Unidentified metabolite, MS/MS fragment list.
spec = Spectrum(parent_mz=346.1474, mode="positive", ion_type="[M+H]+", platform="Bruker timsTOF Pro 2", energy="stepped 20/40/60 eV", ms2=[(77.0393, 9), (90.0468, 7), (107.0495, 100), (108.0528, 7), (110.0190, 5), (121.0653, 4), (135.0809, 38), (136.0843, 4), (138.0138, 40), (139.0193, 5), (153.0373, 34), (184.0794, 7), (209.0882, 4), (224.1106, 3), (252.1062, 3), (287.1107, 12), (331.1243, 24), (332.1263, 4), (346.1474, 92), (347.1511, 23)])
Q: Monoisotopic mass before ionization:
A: 345.1399
Q: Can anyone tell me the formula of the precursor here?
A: C19H24NO3S+
Q: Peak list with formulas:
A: 153.0373 C8H9OS+; 138.0138 C7H6OS+; 135.0809 C9H11O+
Q: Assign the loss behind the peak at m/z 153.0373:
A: C11H15NO2
Q: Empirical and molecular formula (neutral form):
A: C19H23NO3S
Q: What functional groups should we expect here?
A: amide, phenol, benzene ring
Q: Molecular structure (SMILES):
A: CN(Cc1ccc(S(C)=O)cc1)C(=O)C(C)(C)c1ccc(O)cc1
